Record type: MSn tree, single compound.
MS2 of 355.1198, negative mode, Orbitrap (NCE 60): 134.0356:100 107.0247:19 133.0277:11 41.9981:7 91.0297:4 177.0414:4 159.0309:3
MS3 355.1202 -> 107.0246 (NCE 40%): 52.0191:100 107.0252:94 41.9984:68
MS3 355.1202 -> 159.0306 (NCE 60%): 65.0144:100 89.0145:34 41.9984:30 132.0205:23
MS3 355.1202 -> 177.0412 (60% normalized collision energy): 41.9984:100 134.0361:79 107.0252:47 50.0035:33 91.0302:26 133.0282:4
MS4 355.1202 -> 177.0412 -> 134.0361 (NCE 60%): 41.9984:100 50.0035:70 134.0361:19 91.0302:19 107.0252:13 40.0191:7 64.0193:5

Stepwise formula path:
C21H15N4O2- -(C14H12O)-> C7H3N4O-
C21H15N4O2- -(C14H10)-> C7H5N4O2- -(CHNO)-> C6H4N3O-
Which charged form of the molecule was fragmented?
[M-H]-
Molecular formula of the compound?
C21H16N4O2
Annotated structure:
c12ccccc1-c1ccccc1CN(C(=O)c1ccc3[nH]c(=O)[nH]c3n1)C2
